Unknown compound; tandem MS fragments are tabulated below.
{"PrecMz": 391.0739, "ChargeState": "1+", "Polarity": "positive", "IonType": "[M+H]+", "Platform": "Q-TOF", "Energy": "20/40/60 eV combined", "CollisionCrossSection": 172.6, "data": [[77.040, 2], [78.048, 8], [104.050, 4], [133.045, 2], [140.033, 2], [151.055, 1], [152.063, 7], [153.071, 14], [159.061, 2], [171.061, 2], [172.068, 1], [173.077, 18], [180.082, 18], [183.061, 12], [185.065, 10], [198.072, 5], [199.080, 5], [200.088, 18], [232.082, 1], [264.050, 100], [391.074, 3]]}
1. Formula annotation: C16H14F4N2O3S
2. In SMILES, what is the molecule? CN(Cc1cccc(NS(=O)(=O)c2ccccc2F)c1)C(=O)C(F)(F)F
